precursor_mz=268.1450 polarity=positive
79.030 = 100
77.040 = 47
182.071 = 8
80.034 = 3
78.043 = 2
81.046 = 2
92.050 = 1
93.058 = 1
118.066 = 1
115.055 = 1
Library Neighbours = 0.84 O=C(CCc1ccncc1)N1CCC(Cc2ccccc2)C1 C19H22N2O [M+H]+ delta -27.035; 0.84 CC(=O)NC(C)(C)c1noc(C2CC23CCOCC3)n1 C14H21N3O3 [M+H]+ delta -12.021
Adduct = [M+H]+
Candidate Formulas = C8H19ClFN7 (+1.0 ppm), C16H17N3O (+2.1 ppm), C13H18FN3O2 (-2.2 ppm), C10H19F2N3O3 (-6.5 ppm); 11 CHNOPSFCl formulas within 10 ppm
Formula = C16H17N3O
Precursor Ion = C16H18N3O+
Fragments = 182.071 C11H8N3+; 79.030 C4H3N2+; 77.040 C6H5+
Diagnostic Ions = 77.040 = phenyl
Smiles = O=C(c1cnccn1)N(c1ccccc1)C1CCCC1
Name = N-cyclopentyl-N-phenylpyrazine-2-carboxamide
Instrument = Bruker timsTOF Pro 2
Collision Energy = 60 eV
Ccs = 158.7
